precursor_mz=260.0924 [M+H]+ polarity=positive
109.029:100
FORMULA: C14H13NO4
PRECURSOR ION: C14H14NO4+
FRAGMENTS: 109.029 C6H5O2+
SMILES: Cc1cc(NC(=O)c2ccoc2C)ccc1C(=O)O
NAME: 2-methyl-4-(2-methylfuran-3-amido)benzoic acid
INSTRUMENT: Bruker timsTOF Pro 2
COLLISION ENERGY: 40 eV
CCS: 160.7
